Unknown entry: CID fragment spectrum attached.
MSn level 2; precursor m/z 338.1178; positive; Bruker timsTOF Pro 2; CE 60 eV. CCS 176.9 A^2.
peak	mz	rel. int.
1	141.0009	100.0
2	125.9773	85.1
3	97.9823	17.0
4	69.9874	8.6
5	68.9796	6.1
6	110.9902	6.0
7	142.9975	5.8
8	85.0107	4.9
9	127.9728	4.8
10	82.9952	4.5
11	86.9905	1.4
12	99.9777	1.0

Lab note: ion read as [M+H]+, so M = 338.1178 - 1.0073 = 337.1105 Da.
69 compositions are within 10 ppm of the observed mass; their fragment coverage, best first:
C12H20FN3O5S -0.7 ppm, 100%
C13H24NO5PS -2.2 ppm, 100%
C14H24ClNO4S -2.8 ppm, 100%
C15H19N3O4S +2.7 ppm, 98%
Tied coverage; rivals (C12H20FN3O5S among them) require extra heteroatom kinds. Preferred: C15H19N3O4S, +2.7 ppm, RDBE 8.
Here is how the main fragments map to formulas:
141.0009 C6H5O2S+, loss of C9H15N3O2
110.9902 C5H3OS+, loss of C10H17N3O3
85.0107 C4H5S+, loss of C11H15N3O4
82.9952 C4H3S+, loss of C11H17N3O4
69.9874 C3H2S+, loss of C12H18N3O4
68.9796 C3HS+, loss of C12H19N3O4
The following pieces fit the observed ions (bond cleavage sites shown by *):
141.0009 *C(=O)c1sccc1OC
110.9902 *c1sccc1OC
85.0107 *c1ccsc1*
82.9952 *c1ccsc1*
Pretty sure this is 4-(3-methoxythiophene-2-carbonyl)-3-[5-(propan-2-yl)-1,3,4-oxadiazol-2-yl]morpholine, C15H19N3O4S, SMILES COc1ccsc1C(=O)N1CCOCC1c1nnc(C(C)C)o1.
